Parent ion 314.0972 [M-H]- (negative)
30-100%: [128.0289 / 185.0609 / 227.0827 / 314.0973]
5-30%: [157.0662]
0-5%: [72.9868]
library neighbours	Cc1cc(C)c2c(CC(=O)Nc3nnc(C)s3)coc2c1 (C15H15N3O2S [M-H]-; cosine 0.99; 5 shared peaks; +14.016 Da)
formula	C16H17N3O2S
fragments	185.0609 C12H9O2-; 157.0662 C11H9O-; 128.0289 C4H6N3S-
smiles	CCc1nnc(NC(=O)Cc2coc3cc(C)cc(C)c23)s1
instrument	Bruker timsTOF Pro 2
collision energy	stepped 20/40/60 eV
ccs	180.9
